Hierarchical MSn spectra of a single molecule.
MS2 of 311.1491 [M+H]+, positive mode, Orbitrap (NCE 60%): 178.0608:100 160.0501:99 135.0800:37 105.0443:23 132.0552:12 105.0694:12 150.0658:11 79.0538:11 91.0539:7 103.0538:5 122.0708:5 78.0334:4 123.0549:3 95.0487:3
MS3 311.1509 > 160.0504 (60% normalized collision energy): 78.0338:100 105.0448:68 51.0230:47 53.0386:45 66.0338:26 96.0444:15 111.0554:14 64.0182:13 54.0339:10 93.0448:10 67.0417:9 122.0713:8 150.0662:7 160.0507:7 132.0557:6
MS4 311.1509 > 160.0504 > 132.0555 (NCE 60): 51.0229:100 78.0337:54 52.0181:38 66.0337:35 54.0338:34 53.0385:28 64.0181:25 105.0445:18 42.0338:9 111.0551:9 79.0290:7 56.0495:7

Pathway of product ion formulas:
C17H19N4O2+ -(C9H13NO)-> C8H6N3O+ -(CO)-> C7H6N3+
Formula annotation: C17H18N4O2
Write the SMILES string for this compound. COc1cc(C)cc(CNC(=O)c2cnn3ccc(C)nc23)c1
